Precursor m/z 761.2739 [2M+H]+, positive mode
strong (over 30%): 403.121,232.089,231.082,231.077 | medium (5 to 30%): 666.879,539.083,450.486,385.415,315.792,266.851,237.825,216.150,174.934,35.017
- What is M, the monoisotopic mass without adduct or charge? 380.1318
- What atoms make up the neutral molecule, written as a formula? C17H21FN4O3S
- Candidate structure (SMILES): c1cc(CNC(=O)N2CCCC(N3CCCS3(=O)=O)C2)cc(F)c1C#N
- MS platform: Bruker timsTOF Pro 2
- Energy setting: 60 eV
- CCS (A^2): 246.7
